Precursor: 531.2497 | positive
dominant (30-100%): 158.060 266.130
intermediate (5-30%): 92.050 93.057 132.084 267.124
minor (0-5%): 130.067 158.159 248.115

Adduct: [2M+H]+
Formula: C16H15N3O
Groups: amide; benzene ring; pyridine; indole
Smiles: Cn1ccc2cc(C(=O)NCc3ccncc3)ccc21
Instrument: Bruker timsTOF Pro 2
Collision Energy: 60 eV
Ccs: 243.5
